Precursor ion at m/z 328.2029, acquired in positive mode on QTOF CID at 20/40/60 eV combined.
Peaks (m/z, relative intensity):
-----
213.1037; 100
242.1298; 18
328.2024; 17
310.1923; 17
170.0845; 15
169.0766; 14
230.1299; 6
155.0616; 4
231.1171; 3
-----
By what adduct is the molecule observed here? [M+H]+
Best-matching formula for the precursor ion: C19H26N3O2+
Which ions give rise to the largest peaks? 310.1923 C19H24N3O+, 242.1298 C14H16N3O+, 213.1037 C13H13N2O+
Assign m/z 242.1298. C14H16N3O+
Determine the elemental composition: C19H25N3O2
SMILES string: Cc1cc(C)cc(-n2nc(C(=O)N3CCC(C)(O)CC3)cc2C)c1
